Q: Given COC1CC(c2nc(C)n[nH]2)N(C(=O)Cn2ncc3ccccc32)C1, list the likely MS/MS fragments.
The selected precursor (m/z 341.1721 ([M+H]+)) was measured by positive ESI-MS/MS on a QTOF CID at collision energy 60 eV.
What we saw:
68.050 : 0.03 (C4H6N+)
77.039 : 0.35 (C6H5+)
84.056 : 0.11 (C3H6N3+)
103.055 : 0.31
104.050 : 0.30
110.072 : 0.05 (C5H8N3+)
131.061 : 1.00 (C8H7N2+)
134.072 : 0.13 (C7H8N3+)
CCS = 180.1
